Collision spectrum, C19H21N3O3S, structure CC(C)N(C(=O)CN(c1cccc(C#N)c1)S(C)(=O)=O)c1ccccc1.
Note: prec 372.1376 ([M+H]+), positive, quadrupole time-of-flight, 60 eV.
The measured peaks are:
strong (>30%): 131.0608 [C8H7N2+]
medium (5-30%): 77.0391 [C6H5+] 104.0498 [C7H6N+]
weak (<5%): 92.0498 [C6H6N+] 102.0342 [C7H4N+] 103.0416 [C7H5N+] 120.0448 [C7H6NO+] 129.0450 [C8H5N2+] 130.0505
